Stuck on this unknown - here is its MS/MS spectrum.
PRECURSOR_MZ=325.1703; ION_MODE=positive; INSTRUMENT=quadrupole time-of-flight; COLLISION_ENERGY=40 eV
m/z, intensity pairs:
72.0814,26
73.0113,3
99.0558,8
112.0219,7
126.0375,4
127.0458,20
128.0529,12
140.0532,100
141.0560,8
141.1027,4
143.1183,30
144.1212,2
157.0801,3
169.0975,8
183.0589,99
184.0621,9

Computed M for [M+H]+: 325.1703 - 1.0073 = 324.1630
Candidates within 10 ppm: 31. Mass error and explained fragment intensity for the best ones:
C12H25FN4O3S -0.4 ppm, 59%
C13H29N2O3PS -1.9 ppm, 65%
C15H24N4O2S +3.2 ppm, 88%
Most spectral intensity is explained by C15H24N4O2S; it sits at +3.2 ppm with RDBE 6.
With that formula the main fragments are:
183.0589 C8H11N2OS+, loss of C7H14N2O
169.0975 C8H13N2O2+, loss of C7H12N2S
143.1183 C7H15N2O+, loss of C8H10N2OS
140.0532 C7H10NS+, loss of C8H15N3O2
128.0529 C6H10NS+, loss of C9H15N3O2
127.0458 C6H9NS+, loss of C9H16N3O2
112.0219 C5H6NS+, loss of C10H19N3O2
99.0558 C4H7N2O+, loss of C11H18N2OS
72.0814 C4H10N+, loss of C11H15N3O2S
Give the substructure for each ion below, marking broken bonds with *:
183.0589 *C(=O)NCC(C)c1nc(C)cs1
169.0975 *C(=O)NC1CCN(C(C)C)C1=O
143.1183 *NC1CCN(C(C)C)C1=O
140.0532 *CC(C)c1nc(C)cs1
The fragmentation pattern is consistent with Cc1csc(C(C)CNC(=O)NC2CCN(C(C)C)C2=O)n1, formula C15H24N4O2S.
